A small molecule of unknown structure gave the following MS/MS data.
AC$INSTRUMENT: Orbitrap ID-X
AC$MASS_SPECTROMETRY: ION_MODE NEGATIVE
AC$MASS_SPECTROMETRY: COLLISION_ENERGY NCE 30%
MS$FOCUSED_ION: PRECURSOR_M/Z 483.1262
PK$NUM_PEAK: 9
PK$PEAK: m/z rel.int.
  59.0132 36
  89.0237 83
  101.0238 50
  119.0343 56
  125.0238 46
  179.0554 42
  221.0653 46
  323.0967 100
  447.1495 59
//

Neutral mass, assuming [M+Cl]-: 483.1262 - 34.9694 = 448.1568 Da.
Even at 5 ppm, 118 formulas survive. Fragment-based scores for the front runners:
C16H20N10O6 +0.2 ppm, 89%
C18H23F3N4O6 -0.4 ppm, 89%
C16H28N6O5S2 +1.2 ppm, 89%
C19H27F2N2O6P -1.5 ppm, 100%
C19H28O12 -2.9 ppm, 100%
Equal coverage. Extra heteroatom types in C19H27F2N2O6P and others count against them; C19H28O12 stands (-2.9 ppm, RDBE 6).
Can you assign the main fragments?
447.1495 C19H27O12-, loss of hydrogen chloride (ClH)
323.0967 C12H19O10-, loss of C7H9ClO2
119.0343 C4H7O4-, loss of C15H21ClO8
101.0238 C4H5O3-, loss of C15H23ClO9
89.0237 C3H5O3-, loss of C16H23ClO9
Assign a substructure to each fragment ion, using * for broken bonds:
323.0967 *C1OC(COC2OC(CO)C(O)C(O)C2O)C(O)C(O)C1O
119.0343 *OC(CO)C(O)C(*)O
101.0238 *C(O)C(O)C(*)CO
Here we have Orcinol gentiobioside, C19H28O12, whose SMILES is Cc1cc(O)cc(OC2OC(COC3OC(CO)C(O)C(O)C3O)C(O)C(O)C2O)c1.
Stereochemistry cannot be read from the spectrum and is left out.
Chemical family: Organooxygen compounds
Which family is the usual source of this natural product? Hypoxidaceae
